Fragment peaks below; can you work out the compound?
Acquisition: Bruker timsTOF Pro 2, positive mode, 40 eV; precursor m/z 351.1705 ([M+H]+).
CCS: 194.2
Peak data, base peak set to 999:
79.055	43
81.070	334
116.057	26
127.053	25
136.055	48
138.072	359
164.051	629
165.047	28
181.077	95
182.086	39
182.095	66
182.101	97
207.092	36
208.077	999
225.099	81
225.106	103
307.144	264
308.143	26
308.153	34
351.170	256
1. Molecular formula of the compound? C18H23FN2O4
2. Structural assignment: O=C(NC1CCC(C(=O)O)CC1)c1ccc(N2CCOCC2)c(F)c1
3. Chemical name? 4-[3-fluoro-4-(morpholin-4-yl)benzamido]cyclohexane-1-carboxylic acid
